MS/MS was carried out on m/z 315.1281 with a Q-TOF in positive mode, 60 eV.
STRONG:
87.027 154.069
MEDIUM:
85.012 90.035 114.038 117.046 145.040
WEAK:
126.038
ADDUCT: [M+H]+
FORMULA: C16H18N4OS
PRECURSOR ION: C16H19N4OS+
FRAGMENTS: 154.069 C8H12NS+, 145.040 C8H5N2O+, 117.046 C7H5N2+, 114.038 C5H8NS+
SMILES: Cc1nc(C(C)(C)NC(=O)c2cccc3cn[nH]c23)sc1C
